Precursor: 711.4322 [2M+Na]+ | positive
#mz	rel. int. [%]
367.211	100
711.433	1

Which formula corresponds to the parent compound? C19H28N4O2
Fragment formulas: 367.211 C19H28N4NaO2+
Which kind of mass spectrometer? Bruker timsTOF Pro 2
Which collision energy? 20 eV
Collision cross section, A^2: 262.6
